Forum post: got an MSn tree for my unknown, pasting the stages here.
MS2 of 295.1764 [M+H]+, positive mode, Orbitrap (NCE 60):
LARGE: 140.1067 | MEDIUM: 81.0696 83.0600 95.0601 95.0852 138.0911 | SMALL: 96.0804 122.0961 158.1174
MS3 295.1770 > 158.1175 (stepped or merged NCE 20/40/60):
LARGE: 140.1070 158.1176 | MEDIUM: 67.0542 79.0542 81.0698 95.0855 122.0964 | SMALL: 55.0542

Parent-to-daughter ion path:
C14H23N4O3+ -(C6H7N3O)-> C8H16NO2+
{"formula": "C14H22N4O3", "smiles": "Cc1[nH]ncc1CNC(=O)N1CCCCC1CCC(=O)O"}
